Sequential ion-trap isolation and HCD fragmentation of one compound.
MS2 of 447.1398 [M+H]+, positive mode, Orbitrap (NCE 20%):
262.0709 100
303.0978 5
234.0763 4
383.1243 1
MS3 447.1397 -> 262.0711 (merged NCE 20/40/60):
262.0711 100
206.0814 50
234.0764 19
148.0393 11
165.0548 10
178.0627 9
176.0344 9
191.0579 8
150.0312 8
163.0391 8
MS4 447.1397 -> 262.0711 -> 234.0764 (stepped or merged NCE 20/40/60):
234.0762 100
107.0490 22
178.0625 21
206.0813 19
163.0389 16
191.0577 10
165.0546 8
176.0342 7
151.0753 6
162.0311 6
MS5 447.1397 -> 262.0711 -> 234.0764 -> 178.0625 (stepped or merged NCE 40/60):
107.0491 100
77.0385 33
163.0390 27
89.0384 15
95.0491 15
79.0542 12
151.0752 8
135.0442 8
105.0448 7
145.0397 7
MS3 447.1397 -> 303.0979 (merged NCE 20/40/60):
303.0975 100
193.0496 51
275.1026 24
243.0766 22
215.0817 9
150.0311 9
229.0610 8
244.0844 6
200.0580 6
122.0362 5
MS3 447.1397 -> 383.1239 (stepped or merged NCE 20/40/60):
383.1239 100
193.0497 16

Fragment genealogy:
C21H23N2O9+ -(C8H11NO4)-> C13H12NO5+ -(CO)-> C12H12NO4+ -(C2H2NO)-> C10H10O3+
C21H23N2O9+ -(C6H8O4)-> C15H15N2O5+
C21H23N2O9+ -(CH4O3)-> C20H19N2O6+
Formula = C21H22N2O9
Np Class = Shikimates and Phenylpropanoids / Coumarins / Simple coumarins
Smiles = COc1ccc2cc(N(C)C(=O)C3=NOC4C(O)C=CC(O)C4(O)C3)c(=O)oc2c1OC
Name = trichodermamide C
Main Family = Trichocomaceae
